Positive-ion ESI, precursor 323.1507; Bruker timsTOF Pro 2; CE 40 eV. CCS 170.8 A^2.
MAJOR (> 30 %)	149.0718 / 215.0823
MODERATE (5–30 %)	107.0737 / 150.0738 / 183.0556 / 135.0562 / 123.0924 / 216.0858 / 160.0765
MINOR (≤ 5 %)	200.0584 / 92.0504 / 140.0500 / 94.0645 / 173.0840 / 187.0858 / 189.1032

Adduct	[M+H]+
Neutral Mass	322.1430
Precursor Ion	C18H19N4O2+
Fragments	215.0823 C12H11N2O2+; 200.0584 C11H8N2O2+; 183.0556 C11H7N2O+; 160.0765 C10H10NO+; 149.0718 C8H9N2O+; 135.0562 C7H7N2O+
Formula	C18H18N4O2
Rdbe	12
Groups	methoxy, urea, benzene ring, pyridine
Smiles	COc1cc(CNC(=O)NCc2cccnc2)c2ccccc2n1
